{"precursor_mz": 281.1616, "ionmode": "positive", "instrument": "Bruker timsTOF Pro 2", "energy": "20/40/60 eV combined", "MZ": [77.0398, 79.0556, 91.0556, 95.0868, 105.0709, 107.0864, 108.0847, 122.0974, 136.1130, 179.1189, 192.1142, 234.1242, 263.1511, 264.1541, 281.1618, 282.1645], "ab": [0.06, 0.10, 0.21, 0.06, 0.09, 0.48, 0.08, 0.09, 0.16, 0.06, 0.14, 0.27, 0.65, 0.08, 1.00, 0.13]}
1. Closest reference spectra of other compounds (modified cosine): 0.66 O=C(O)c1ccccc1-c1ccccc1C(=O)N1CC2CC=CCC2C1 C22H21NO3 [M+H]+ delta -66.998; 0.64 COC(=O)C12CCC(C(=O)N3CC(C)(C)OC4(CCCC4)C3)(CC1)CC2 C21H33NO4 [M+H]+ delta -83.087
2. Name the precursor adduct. [M+H]+
3. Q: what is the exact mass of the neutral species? 280.1535
4. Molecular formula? C13H20N4O3
5. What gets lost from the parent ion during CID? H2O (water) to 263.1511
6. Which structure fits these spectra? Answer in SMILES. Cc1nc(C(=O)NCC2(CO)CC23CCNCC3)no1
